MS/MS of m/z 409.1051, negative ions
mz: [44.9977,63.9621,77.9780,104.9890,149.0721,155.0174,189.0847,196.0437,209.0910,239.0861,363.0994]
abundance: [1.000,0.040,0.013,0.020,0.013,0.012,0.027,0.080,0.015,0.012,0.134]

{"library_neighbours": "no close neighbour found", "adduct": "[M+HCOO]-", "candidate_formulas": "C15H19F3N2O3S (+0.1 ppm), C12H24Cl2F2N4S (+0.6 ppm), C18H18F2N2O2S (+3.3 ppm), C13H26Cl2O7 (+3.7 ppm); 64 CHNOPSFCl formulas within 5 ppm", "formula": "C15H19F3N2O3S", "fragments": "363.0994 C15H18F3N2O3S-, 196.0437 C9H10NO2S-, 63.9621 O2S-", "smiles": "O=C(CCC(F)(F)F)N1CCN(S(=O)(=O)Cc2ccccc2)CC1", "instrument": "Orbitrap ID-X, MSn scans merged into one pseudo-MS2", "collision_energy": "merged NCE 15/20/40/60"}
